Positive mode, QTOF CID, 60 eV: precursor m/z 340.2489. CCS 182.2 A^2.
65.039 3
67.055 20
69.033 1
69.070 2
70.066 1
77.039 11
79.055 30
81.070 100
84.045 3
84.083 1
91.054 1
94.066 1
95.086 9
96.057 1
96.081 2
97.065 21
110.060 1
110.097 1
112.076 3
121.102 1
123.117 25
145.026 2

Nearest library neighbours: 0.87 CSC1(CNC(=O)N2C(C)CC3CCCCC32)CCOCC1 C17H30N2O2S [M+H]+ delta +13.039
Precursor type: [M+H]+
Assigned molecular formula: C19H33NO4
Major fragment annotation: 123.117 C9H15+, 97.065 C6H9O+, 81.070 C6H9+, 79.055 C6H7+, 67.055 C5H7+
Assigned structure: O=C(N1CC(C)OC2(CCCOC2)C1)C(C)(C)C1CCC(O)CC1
